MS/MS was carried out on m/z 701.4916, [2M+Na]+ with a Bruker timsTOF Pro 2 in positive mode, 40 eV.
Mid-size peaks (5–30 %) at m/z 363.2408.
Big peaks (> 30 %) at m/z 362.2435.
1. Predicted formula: C18H33N3O3
